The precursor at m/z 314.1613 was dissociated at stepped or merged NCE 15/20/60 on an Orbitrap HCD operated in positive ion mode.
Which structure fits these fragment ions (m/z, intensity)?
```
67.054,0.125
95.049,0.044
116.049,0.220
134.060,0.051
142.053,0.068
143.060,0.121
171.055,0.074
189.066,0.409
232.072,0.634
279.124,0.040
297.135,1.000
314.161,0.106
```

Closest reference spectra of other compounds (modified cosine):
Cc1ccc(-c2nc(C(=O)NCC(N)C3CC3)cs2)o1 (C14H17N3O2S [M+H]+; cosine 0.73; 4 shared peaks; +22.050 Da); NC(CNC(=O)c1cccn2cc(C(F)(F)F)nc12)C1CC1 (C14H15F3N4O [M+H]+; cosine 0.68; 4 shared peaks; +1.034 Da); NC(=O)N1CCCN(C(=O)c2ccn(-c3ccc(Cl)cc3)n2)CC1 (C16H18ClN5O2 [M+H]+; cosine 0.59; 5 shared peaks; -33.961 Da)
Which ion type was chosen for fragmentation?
[M+H]+
Which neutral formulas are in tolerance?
C16H19N5O2 (+0.5 ppm), C16H27NOS2 (+2.0 ppm), C13H23ClF3N3 (+2.4 ppm); 13 CHNOPSFCl formulas within 5 ppm
Molecular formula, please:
C16H19N5O2
What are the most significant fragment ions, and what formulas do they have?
297.135 C16H17N4O2+; 143.060 C9H7N2+; 67.054 C5H7+
Neutral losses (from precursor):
H3N (ammonia) to 297.135
Compound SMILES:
NC(=O)c1cc(C(=O)NCC(N)C2CC2)nn1-c1ccccc1
